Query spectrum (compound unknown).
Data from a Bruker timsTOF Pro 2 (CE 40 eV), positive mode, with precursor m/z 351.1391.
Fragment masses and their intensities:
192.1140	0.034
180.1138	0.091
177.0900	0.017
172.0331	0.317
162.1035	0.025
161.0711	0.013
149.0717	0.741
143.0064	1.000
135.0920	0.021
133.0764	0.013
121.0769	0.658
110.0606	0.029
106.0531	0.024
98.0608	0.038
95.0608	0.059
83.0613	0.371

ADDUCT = [M+H]+
NEUTRAL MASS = 350.1310
PRECURSOR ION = C17H21ClFN4O+
FRAGMENTS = 180.1138 C9H14N3O+; 172.0331 C8H8ClFN+; 149.0717 C8H9N2O+; 143.0064 C7H5ClF+; 83.0613 C4H7N2+
FORMULA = C17H20ClFN4O
RDBE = 9
GROUPS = lactam; secondary amine; benzene ring; imidazole; aryl fluoride; aryl chloride
SMILES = CN1C(=O)CC(CNCc2cc(Cl)ccc2F)C1c1nccn1C
